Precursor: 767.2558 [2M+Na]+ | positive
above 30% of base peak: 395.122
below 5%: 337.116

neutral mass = 372.1321
formula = C19H20N2O6
precursor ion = C38H40N4NaO12+
smiles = C(=O)(O)COc1cccc(CNC(=O)C2CC(=O)N(Cc3ccco3)C2)c1
instrument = Bruker timsTOF Pro 2
collision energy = 20/40/60 eV combined
ccs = 252.0
